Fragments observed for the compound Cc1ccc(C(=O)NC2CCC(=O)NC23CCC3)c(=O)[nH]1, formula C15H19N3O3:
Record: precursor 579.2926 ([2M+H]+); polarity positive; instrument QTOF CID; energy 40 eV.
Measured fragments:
272.140 (100%)
290.151 (48%)
138.091 (20%)
136.039 (15%)
153.068 (6%)
Ion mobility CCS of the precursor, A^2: 226.9
